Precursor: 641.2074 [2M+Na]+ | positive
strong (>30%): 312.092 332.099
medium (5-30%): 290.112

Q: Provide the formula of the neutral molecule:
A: C15H14F3N3O
Q: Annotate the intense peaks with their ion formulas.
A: 332.099 C15H14F3N3NaO+, 312.092 C15H13F2N3NaO+
Q: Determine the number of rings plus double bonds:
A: 9
Q: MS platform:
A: Bruker timsTOF Pro 2
Q: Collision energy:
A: 40 eV
Q: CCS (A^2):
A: 232.9
